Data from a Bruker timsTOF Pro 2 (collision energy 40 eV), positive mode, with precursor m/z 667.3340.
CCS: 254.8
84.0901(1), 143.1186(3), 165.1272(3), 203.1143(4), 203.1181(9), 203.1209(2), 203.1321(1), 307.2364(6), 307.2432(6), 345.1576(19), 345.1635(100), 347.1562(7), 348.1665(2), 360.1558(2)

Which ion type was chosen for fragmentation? [2M+Na]+
Molecular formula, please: C17H26N2O2S
Which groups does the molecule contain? alcohol, urea, thioether, benzene ring, piperidine
Putative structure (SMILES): CC(C)Sc1ccc(C(C)NC(=O)N2CCCC(O)C2)cc1
